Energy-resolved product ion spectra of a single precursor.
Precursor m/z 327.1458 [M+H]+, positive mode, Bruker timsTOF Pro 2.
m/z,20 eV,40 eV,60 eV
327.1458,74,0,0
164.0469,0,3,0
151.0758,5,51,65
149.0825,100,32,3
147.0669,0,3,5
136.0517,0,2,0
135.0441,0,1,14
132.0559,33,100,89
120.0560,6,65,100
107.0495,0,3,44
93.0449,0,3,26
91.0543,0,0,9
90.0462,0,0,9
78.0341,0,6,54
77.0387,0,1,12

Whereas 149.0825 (C7H9N4+) is the most intense fragment under gentle conditions, 120.0560 (C6H6N3+) prevails under harsh ones.
fragments	151.0758 C9H11O2+; 149.0825 C7H9N4+; 135.0441 C8H7O2+; 132.0559 C7H6N3+; 120.0560 C6H6N3+; 107.0495 C7H7O+; 77.0387 C6H5+
formula	C17H18N4O3
smiles	COc1ccc(CC(=O)NCc2nnc3ccccn23)cc1OC
name	2-(3,4-dimethoxyphenyl)-N-({[1,2,4]triazolo[4,3-a]pyridin-3-yl}methyl)acetamide
